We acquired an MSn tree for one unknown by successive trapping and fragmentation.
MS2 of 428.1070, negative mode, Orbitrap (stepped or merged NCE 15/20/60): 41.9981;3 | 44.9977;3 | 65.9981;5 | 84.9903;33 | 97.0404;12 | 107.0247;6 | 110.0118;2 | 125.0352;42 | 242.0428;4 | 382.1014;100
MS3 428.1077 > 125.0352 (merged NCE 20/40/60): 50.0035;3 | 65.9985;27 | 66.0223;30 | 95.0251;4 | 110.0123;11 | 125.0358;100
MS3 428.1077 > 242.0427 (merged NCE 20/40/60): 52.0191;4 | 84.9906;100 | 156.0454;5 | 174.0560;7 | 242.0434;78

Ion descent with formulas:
C18H17F3N3O6- -(C13H12F3NO4)-> C5H5N2O2-
1. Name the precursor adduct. [M+HCOO]-
2. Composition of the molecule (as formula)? C17H16F3N3O4
3. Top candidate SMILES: COC(=O)c1cnn(CC(=O)NC2(c3ccc(OC(F)(F)F)cc3)CC2)c1
